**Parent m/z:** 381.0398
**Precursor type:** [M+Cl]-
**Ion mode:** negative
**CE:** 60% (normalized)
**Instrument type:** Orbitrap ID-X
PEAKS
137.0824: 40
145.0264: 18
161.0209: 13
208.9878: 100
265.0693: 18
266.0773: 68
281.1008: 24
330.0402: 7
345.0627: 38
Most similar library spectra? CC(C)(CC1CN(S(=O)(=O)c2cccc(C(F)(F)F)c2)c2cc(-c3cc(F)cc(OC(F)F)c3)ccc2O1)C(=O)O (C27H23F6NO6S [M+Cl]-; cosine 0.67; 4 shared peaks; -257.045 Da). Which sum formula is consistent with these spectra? C13H13F3N4O2S. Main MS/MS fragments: 345.0627 C13H12F3N4O2S-; 330.0402 C12H9F3N4O2S-; 137.0824 C6H9N4-. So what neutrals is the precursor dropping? ClH (hydrogen chloride) to 345.0627. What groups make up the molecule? sulfonamide, benzene ring, pyrimidine, trifluoromethyl. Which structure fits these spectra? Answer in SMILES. c1ccc(S(=O)(=O)Nc2cnc(N(C)C)nc2)cc1C(F)(F)F.
